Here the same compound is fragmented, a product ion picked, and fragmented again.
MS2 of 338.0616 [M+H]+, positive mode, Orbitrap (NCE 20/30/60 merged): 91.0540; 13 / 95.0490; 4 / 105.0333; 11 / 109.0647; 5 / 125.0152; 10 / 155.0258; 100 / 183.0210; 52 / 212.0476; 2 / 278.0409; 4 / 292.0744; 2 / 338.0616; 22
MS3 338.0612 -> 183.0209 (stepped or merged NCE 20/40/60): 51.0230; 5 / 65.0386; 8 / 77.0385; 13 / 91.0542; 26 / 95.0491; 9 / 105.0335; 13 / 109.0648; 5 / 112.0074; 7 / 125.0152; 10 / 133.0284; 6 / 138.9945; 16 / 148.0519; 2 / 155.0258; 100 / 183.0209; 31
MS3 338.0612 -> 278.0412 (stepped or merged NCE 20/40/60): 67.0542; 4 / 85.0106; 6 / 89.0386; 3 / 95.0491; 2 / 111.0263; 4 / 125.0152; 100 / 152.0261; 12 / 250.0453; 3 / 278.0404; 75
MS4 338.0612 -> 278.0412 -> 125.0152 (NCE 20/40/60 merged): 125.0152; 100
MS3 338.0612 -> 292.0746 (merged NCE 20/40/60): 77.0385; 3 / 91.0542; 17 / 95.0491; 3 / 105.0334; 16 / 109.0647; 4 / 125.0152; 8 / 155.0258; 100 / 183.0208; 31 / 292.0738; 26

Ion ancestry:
C16H17ClNO3S+ -(C7H9NOS)-> C9H8ClO2+
C16H17ClNO3S+ -(C2H4O2)-> C14H13ClNOS+ -(C7H7NOS)-> C7H6Cl+
C16H17ClNO3S+ -(CH2S)-> C15H15ClNO3+
formula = C16H16ClNO3S
class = Amino acids, peptides, and analogues
name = clopidogrel thiolactone
smiles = COC(=O)C(c1ccccc1Cl)N1CCC2SC(=O)C=C2C1
